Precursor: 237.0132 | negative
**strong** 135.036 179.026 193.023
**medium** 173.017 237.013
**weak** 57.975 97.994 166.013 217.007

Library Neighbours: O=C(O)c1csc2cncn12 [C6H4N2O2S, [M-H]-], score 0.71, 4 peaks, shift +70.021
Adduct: [M-H]-
Formula: C10H7FN2O2S
Groups: carboxylic acid, aniline nitrogen, benzene ring, thiazole, aryl fluoride
Smiles: OC(=O)c1ccc(Nc2nccs2)cc1F
Instrument: Orbitrap ID-X
Collision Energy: NCE 30%
